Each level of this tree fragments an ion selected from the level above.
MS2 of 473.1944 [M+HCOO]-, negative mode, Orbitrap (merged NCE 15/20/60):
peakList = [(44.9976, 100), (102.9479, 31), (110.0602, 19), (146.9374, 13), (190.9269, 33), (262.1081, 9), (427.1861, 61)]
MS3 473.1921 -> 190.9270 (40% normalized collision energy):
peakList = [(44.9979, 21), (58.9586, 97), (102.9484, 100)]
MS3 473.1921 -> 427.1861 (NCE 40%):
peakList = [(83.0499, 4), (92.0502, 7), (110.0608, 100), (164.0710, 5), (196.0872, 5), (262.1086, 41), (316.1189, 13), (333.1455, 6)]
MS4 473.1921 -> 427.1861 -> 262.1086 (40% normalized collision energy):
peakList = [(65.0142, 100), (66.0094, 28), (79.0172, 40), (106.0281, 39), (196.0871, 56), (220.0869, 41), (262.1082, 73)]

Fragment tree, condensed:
C25H25N6O4- -(CH2O2)-> C24H23N6O2- -(C9H11NO2)-> C15H12N5-
formula	C24H24N6O2
smiles	Cc1ccc(CNC(=O)CCc2nnc3c4cc(-c5ccc(C)c(C)c5)nn4ccn23)o1
